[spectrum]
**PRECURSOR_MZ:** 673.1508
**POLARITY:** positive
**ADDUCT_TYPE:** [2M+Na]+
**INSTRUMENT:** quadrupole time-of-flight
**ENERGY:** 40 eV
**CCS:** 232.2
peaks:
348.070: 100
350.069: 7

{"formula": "C12H15ClF3N3O2"}
